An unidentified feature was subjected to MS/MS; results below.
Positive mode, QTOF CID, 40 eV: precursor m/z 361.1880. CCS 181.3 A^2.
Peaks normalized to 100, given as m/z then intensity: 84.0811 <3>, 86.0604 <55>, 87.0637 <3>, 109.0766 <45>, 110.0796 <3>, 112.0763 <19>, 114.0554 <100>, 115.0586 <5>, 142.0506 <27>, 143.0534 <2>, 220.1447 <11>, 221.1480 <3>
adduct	[M+H]+
neutral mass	360.1798
precursor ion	C18H25N4O4+
fragments	114.0554 C5H8NO2+; 109.0766 C6H9N2+; 86.0604 C4H8NO+
diagnostic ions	84.0811 = tetrahydropyridinium (piperidine type)
formula	C18H24N4O4
rdbe	9
groups	amide, lactam, pyridine, piperidine, morpholine
smiles	Cc1ccnc(NC(=O)C2CCN(C(=O)CN3CCOCC3=O)CC2)c1
